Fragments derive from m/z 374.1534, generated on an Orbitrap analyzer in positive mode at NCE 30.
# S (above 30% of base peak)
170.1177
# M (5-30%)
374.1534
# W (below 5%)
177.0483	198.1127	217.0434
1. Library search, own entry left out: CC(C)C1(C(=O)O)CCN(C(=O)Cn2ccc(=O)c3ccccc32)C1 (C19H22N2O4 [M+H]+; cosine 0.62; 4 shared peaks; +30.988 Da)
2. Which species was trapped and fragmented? [M+H]+
3. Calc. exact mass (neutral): 373.1460
4. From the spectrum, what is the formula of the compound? C19H23N3O3S
5. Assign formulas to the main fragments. 177.0483 C9H9N2S+; 170.1177 C9H16NO2+
6. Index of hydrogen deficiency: 10
7. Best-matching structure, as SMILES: CCOC(=O)C1CCCN(CC(=O)Nc2nc(-c3ccccc3)cs2)C1
